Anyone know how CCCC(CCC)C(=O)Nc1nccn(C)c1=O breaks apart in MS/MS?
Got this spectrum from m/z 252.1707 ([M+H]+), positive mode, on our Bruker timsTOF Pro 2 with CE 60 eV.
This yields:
ProductMz	relative abundance
71.062	5
81.045	3
82.029	4
83.049	16
94.040	23
98.071	42
99.055	11
108.056	3
109.040	19
111.043	10
126.066	100
Ion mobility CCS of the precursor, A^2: 161.8
